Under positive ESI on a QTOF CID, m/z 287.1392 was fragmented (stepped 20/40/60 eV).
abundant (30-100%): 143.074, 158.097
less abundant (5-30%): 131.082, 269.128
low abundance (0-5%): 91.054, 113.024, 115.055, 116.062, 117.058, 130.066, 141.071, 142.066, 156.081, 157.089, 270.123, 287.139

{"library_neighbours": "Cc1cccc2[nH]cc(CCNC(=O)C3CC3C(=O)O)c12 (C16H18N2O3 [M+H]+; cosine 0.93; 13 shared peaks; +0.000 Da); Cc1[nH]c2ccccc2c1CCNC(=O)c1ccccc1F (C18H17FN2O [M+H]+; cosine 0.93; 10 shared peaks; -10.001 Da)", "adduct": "[M+H]+", "candidate_formulas": "C16H18N2O3 (+0.6 ppm), C14H20F2N2S (+1.4 ppm), C10H24Cl2N4O (-2.8 ppm); 31 CHNOPSFCl formulas within 10 ppm", "formula": "C16H18N2O3", "precursor_ion": "C16H19N2O3+", "fragments": "269.128 C16H17N2O2+; 158.097 C11H12N+; 143.074 C10H9N+", "neutral_losses": "H2O (water) to 269.128", "name": "2-{[2-(6-methyl-1H-indol-3-yl)ethyl]carbamoyl}cyclopropane-1-carboxylic acid", "smiles": "C1(C(=O)NCCc2c[nH]c3cc(C)ccc23)CC1C(=O)O"}
